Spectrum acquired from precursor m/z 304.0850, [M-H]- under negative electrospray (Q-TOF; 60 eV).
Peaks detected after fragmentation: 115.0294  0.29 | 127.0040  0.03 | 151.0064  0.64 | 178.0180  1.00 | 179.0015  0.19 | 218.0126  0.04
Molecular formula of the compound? C15H16ClN3O2
Give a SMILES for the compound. C1COCC1CCC(=O)Nc1ccc2cc(Cl)cnc2n1
